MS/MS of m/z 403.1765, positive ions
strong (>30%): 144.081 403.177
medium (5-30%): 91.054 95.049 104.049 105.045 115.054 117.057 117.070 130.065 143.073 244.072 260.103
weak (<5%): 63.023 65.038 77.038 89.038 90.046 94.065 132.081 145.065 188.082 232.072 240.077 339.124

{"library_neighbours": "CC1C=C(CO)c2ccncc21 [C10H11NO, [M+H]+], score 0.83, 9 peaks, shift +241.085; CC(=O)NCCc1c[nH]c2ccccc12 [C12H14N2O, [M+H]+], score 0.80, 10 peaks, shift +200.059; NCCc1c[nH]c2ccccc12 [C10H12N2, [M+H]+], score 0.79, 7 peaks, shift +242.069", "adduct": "[M+H]+", "neutral_mass": "402.1692", "formula": "C23H22N4O3", "groups": "ester, benzene ring, indole", "smiles": "CCOC(=O)c1nn(-c2ccccc2)c(=O)cc1NCCc1c[nH]c2ccccc12", "instrument": "Orbitrap ID-X, MSn scans merged into one pseudo-MS2", "collision_energy": "merged NCE 20/40/45/60"}
